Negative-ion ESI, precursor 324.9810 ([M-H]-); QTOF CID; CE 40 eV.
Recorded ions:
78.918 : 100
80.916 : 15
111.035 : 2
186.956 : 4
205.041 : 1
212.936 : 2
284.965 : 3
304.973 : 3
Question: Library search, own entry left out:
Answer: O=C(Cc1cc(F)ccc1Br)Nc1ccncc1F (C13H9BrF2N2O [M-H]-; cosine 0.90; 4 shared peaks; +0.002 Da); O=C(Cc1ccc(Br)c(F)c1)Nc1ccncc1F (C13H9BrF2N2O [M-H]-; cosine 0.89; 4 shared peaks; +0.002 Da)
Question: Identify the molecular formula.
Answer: C13H9BrF2N2O
Question: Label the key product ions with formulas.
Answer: 304.973 C13H7BrFN2O-; 186.956 C7H5BrF-; 78.918 Br-
Question: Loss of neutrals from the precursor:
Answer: FH (hydrogen fluoride) to 304.973
Question: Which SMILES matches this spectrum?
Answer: c1(Br)ccc(F)c(CC(=O)Nc2ccncc2F)c1
